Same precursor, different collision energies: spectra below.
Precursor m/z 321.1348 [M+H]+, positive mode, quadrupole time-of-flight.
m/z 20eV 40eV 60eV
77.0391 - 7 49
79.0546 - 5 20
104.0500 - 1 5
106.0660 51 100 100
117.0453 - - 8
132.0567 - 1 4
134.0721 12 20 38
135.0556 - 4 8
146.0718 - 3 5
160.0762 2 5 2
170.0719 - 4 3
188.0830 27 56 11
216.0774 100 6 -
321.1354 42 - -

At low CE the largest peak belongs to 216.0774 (C11H10N3O2+); by high CE, 106.0660 (C7H8N+) is largest.
Formula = C18H16N4O2
Smiles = O=C(Nc1ccc2c[nH]nc2c1)C1CC(=O)N(c2ccccc2)C1
Name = N-(2H-indazol-6-yl)-5-oxo-1-phenylpyrrolidine-3-carboxamide
